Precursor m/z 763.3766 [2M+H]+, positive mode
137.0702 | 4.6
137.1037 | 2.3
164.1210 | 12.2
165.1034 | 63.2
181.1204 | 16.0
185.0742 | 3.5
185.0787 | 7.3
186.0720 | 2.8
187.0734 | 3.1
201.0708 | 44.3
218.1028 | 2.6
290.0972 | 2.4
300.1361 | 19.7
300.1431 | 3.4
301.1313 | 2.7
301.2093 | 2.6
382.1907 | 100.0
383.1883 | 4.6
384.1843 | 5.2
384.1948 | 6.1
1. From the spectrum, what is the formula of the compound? C17H27N5O3S
2. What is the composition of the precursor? C34H55N10O6S2+
3. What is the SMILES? n1cc(C2OCCCC2NS(=O)(=O)c2c(CC)nn(C)c2CC)cn1C
4. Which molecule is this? 3,5-diethyl-1-methyl-N-[(2R,3S)-2-(1-methyl-1H-pyrazol-4-yl)oxan-3-yl]-1H-pyrazole-4-sulfonamide
5. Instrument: Bruker timsTOF Pro 2
6. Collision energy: stepped 20/40/60 eV
7. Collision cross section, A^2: 269.5
